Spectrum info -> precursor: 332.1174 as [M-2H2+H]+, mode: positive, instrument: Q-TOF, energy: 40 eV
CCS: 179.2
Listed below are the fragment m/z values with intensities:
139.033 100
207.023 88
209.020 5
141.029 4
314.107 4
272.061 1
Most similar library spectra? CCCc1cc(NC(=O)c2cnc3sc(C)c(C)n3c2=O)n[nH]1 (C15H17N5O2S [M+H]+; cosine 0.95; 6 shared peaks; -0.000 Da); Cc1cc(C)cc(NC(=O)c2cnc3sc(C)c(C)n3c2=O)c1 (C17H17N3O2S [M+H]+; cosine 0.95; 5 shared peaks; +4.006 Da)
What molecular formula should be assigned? C17H22ClN3O2
Composition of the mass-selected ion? C17H19ClN3O2+
Which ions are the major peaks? 139.033 C8H8Cl+
Substructure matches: secondary amine, benzene ring, pyrazole, aryl chloride
Identify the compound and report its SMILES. Cc1nn(C)c(C)c1CNCCc1cc(Cl)c2c(c1)OCCO2
